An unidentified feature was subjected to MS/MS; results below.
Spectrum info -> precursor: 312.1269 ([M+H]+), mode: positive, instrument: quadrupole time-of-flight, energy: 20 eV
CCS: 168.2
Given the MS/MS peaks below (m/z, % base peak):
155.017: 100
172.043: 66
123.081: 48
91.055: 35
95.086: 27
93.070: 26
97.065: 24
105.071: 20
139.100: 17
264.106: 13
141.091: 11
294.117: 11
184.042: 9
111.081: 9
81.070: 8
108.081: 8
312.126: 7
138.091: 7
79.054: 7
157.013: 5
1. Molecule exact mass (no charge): 311.1191
2. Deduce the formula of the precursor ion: C15H22NO4S+
3. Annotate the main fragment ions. 172.043 C7H10NO2S+, 155.017 C7H7O2S+, 123.081 C8H11O+, 95.086 C7H11+, 91.055 C7H7+
4. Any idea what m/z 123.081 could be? C8H11O+
5. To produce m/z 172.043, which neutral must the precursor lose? C8H12O2
6. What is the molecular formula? C15H21NO4S
7. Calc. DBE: 6
8. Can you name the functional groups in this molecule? alcohol, sulfonamide, benzene ring
9. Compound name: N-[(1R,3R)-3-hydroxy-7-oxaspiro[3.5]nonan-1-yl]-3-methylbenzene-1-sulfonamide
10. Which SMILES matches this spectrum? c1(S(=O)(=O)NC2CC(O)C23CCOCC3)cccc(C)c1
